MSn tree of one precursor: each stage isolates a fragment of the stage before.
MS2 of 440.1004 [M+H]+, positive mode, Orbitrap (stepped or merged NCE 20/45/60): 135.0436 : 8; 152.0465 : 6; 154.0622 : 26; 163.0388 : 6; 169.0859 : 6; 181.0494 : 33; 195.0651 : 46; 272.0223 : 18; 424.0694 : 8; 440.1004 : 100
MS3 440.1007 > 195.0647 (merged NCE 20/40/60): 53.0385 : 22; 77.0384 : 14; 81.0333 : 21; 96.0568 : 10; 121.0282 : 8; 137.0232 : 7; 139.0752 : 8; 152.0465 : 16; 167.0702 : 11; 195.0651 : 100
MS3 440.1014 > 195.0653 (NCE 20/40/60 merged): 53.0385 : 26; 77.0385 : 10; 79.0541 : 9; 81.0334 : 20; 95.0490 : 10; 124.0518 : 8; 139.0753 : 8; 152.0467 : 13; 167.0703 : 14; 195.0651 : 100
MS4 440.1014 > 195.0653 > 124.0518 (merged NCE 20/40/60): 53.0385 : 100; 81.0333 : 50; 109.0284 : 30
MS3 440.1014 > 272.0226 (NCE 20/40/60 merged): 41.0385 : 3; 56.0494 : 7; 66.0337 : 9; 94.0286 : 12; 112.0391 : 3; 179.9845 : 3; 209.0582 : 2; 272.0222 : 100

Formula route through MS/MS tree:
C22H19ClN3O5+ -(C12H8ClN3O)-> C10H11O4+ -(C3H3O2)-> C7H8O2+
C22H19ClN3O5+ -(C9H12O3)-> C13H7ClN3O2+
{"formula": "C22H18ClN3O5", "smiles": "COc1cc(C(=O)Nc2ccc(Cl)c(-c3nc4ncccc4o3)c2)cc(OC)c1OC", "name": "N-(4-chloro-3-[1,3]oxazolo[4,5-b]pyridin-2-ylphenyl)-3,4,5-trimethoxybenzamide"}
